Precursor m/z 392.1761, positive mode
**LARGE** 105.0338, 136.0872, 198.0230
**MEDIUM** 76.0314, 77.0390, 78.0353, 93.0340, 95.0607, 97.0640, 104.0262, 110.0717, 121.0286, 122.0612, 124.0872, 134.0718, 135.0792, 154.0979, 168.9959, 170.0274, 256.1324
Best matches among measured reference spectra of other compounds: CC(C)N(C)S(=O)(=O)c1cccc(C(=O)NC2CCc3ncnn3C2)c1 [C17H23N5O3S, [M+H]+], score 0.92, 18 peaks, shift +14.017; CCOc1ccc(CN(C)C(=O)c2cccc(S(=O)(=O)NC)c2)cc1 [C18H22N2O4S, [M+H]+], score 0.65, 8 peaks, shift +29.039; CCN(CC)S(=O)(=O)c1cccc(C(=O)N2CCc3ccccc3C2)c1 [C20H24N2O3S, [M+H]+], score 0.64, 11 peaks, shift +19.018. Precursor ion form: [M+H]+. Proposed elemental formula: C18H25N5O3S. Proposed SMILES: c1c(C(=O)NC2CCc3nc(C)nn3C2)cccc1S(=O)(=O)N(C)C(C)C. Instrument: Bruker timsTOF Pro 2. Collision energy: 60 eV. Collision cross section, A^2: 192.5.
